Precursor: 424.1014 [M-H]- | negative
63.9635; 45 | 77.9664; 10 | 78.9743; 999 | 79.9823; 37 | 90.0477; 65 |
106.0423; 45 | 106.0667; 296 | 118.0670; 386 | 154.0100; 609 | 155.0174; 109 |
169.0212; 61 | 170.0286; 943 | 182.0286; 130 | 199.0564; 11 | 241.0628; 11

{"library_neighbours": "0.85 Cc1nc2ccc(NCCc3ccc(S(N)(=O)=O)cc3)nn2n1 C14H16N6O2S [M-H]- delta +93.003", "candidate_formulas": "C10H16F5N7O6 (+1.1 ppm), C18H23N3O5S2 (+1.8 ppm), C15H19ClF3N5O4 (+2.1 ppm), C19H13F2N7O3 (+9.1 ppm); 220 CHNOPSFCl formulas within 10 ppm", "formula": "C18H23N3O5S2", "fragments": "170.0286 C7H8NO2S-; 118.0670 C8H8N-; 78.9743 HNO2S-", "groups": "amide; sulfonamide; benzene ring", "smiles": "Cc1ccc(S(=O)(=O)NCCC(=O)NCCc2ccc(S(N)(=O)=O)cc2)cc1", "instrument": "Bruker timsTOF Pro 2", "collision_energy": "60 eV", "ccs": "193.7"}
